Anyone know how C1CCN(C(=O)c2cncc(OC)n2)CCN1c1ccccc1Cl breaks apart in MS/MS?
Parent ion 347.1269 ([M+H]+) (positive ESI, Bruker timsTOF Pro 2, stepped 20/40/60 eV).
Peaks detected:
Low abundance [up to 5%]	82.0297 [C4H4NO+] 192.0779 127.0509
Less abundant [5 to 30%]	137.0352 [C6H5N2O2+] 130.0657 [C9H8N+] 304.0857 [C15H15ClN3O2+] 166.0425 [C9H9ClN+] 166.0617 [C7H8N3O2+] 140.0270 [C7H7ClN+] 220.1087 [C11H14N3O2+] 136.0512 [C6H6N3O+] 79.0299 [C4H3N2+] 180.0773 [C8H10N3O2+]
Abundant [over 30%]	109.0402 [C5H5N2O+] 347.1278 [C17H20ClN4O2+] 194.0932 [C9H12N3O2+]
